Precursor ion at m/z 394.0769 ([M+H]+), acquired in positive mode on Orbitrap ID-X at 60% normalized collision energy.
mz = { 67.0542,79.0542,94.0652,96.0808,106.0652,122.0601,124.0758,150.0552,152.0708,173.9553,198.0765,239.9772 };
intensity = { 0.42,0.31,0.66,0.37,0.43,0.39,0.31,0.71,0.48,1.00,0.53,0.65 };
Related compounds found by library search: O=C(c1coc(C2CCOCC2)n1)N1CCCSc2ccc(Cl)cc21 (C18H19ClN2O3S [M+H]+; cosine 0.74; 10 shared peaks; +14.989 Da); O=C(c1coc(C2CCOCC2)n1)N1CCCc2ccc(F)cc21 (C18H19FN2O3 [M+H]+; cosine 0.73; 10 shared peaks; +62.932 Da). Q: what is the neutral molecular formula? C17H20BrN3O3. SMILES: CC(C)N(C(=O)c1coc(C2CCOCC2)n1)c1ccc(Br)cn1.
